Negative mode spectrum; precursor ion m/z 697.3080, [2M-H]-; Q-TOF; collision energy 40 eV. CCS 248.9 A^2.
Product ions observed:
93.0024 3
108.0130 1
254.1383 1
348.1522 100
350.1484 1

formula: C16H23N5O2S
smiles: CCc1nc(CNc2cccc3c2CCN(S(=O)(=O)CC)C3)n[nH]1
